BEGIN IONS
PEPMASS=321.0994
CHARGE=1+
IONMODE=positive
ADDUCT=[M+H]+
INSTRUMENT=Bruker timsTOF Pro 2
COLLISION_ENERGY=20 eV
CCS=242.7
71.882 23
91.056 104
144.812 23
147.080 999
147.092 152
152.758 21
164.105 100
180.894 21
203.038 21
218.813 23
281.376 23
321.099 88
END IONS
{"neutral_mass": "320.0928", "precursor_ion": "C16H18ClN2O3+", "fragments": "147.092 C9H11N2+; 147.080 C10H11O+; 91.056 C7H7+", "diagnostic_ions": "91.056 = benzyl/tropylium", "formula": "C16H17ClN2O3", "rdbe": "9", "groups": "amide, benzene ring, aryl chloride", "smiles": "Cc1noc(Cl)c1CC(=O)NCC1CCOc2ccccc21"}
